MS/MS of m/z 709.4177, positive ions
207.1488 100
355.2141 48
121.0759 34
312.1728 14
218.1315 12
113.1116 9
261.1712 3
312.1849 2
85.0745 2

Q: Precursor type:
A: [2M+H]+
Q: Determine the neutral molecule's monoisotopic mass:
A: 354.2056
Q: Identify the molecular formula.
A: C20H26N4O2
Q: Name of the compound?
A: 5-[4-(2-phenoxyethyl)piperazine-1-carbonyl]-4,5,6,7-tetrahydro-1H-indazole
Q: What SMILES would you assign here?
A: O=C(C1CCc2[nH]ncc2C1)N1CCN(CCOc2ccccc2)CC1
Q: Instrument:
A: Bruker timsTOF Pro 2
Q: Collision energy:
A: 60 eV
